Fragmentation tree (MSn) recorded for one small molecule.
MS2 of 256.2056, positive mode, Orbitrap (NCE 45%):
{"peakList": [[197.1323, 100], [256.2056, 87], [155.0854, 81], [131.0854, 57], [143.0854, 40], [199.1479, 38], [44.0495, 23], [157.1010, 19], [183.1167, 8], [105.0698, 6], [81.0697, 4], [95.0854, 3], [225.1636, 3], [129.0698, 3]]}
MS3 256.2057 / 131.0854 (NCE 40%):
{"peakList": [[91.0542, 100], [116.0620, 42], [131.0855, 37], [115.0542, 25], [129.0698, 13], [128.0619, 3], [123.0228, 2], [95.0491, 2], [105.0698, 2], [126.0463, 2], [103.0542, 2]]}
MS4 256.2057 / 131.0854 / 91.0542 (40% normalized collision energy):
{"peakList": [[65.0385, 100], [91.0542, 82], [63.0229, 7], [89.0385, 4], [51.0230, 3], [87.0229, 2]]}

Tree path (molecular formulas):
C18H26N+, minus C8H15N gives C10H11+, minus C3H4 gives C7H7+
ADDUCT: [M+H]+
FORMULA: C18H25N
CLASS: Alkaloids and derivatives > Morphinans
SMILES: Cc1ccc2c(c1)C13CCCCC1C(C2)N(C)CC3
NAME: N,3-Dimethylmorphinan
